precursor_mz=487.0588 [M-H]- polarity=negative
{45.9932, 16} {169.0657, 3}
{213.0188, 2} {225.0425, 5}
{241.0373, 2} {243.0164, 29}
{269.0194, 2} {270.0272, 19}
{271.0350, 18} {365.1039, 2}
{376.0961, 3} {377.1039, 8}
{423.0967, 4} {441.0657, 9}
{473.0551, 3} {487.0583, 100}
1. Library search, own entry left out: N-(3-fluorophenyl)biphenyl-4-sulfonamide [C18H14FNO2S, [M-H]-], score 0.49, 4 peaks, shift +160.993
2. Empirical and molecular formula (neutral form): C25H16N2O7S
3. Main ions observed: 271.0350 C13H7N2O5-, 270.0272 C13H6N2O5-, 45.9932 NO2-
4. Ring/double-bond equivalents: 19
5. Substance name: PGAM1-IN-2
6. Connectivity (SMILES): c1c(NS(=O)(=O)c2ccc(-c3ccccc3)cc2)cc(O)c2c(=O)c3cc([N+](=O)[O-])ccc3oc12
7. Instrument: Orbitrap ID-X, MSn scans merged into one pseudo-MS2
8. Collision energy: NCE 20/40/60 merged
